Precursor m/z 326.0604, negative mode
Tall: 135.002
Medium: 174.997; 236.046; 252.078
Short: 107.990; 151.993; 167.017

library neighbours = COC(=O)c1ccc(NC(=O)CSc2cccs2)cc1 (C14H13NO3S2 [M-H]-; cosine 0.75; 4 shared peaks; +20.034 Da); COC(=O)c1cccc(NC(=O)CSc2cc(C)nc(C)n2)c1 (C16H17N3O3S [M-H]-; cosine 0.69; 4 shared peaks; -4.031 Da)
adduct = [M-H]-
formula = C16H13N3O3S
groups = amide; imide; methoxy; nitrile; thioether; benzene ring; pyridine
smiles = COc1ccc(C(=O)NC(=O)CSc2cc(C#N)ccn2)cc1
name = 2-[(4-cyanopyridin-2-yl)sulfanyl]-N-(4-methoxybenzoyl)acetamide
instrument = Bruker timsTOF Pro 2
collision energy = stepped 20/40/60 eV
ccs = 191.4
